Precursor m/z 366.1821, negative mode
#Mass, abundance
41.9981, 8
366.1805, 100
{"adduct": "[M-H]-", "formula": "C21H25N3O3", "diagnostic_ions": "41.9981 = cyanate", "class": "Organoheterocyclic compounds > Diazines > Pyrazines", "smiles": "Cc1nc(C)c(-c2ccc(C3CCC(CC(=O)O)CC3)cc2)nc1C(N)=O", "instrument": "Orbitrap ID-X", "collision_energy": "stepped or merged NCE 20/45/60"}
